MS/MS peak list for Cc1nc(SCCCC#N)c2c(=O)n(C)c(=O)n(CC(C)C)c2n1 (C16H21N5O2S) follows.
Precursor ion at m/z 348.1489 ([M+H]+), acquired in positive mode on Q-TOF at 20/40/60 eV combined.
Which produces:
- above 30% of base peak: 194.003	225.045	292.087 [C12H14N5O2S+]	348.150 [C16H22N5O2S+]
- 5-30%: 126.997	152.976	168.023	224.037	235.066 [C10H11N4OS+]
- below 5%: 69.008	167.039	227.042
CCS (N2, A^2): 179.8
